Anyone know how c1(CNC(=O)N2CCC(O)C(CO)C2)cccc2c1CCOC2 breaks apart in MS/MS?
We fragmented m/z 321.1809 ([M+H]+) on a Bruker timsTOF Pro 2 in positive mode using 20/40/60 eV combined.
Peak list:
Large (> 30 %): 96.0812,117.0706,147.0812,321.1808
Medium (5–30 %): 114.0918,115.0549,132.1025,303.1703
